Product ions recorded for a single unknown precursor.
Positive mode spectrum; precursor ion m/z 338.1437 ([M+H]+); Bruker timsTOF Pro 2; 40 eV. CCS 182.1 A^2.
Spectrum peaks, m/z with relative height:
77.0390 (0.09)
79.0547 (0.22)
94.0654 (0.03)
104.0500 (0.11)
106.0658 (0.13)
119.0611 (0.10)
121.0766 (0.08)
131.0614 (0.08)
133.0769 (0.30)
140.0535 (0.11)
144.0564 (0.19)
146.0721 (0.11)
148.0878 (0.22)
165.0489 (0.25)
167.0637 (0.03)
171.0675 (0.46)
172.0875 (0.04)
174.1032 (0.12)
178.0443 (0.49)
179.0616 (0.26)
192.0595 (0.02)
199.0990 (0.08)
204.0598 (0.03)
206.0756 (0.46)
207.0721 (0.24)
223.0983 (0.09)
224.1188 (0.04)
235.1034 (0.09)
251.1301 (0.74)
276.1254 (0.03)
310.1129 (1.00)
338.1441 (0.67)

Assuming [M+H]+, subtracting the adduct gives 338.1437 - 1.0073 = 337.1364 Da for the neutral.
10 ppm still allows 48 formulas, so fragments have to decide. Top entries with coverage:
C18H19N5S +0.9 ppm, 100%
C17H21ClFN3O +2.1 ppm, 92%
C15H20FN5OS -2.5 ppm, 83%
C16H21FN3O2P +2.6 ppm, 89%
C17H24ClN3S -4.5 ppm, 87%
On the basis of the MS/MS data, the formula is C18H19N5S (+0.9 ppm; 12 rings and double bonds).
How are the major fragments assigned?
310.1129 C16H16N5S+, loss of ethylene (C2H4)
206.0756 C10H12N3S+, loss of C8H8N2
178.0443 C8H8N3S+, loss of C10H12N2
165.0489 C8H9N2S+, loss of C10H11N3
144.0564 C8H6N3+, loss of C10H14N2S
133.0769 C8H9N2+, loss of C10H11N3S
79.0547 C6H7+, loss of C12H13N5S
Observed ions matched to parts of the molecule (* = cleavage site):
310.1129 *n1c(Sc2ncnc3c2CCCC3)nnc1-c1ccccc1
206.0756 *Sc1nnc(-c2ccccc2)n1CC
178.0443 *Sc1nnc(-c2ccccc2)n1*
165.0489 *Sc1ncnc2c1CCCC2
Taken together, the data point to c1cccc(-c2nnc(Sc3ncnc4c3CCCC4)n2CC)c1 (C18H19N5S).
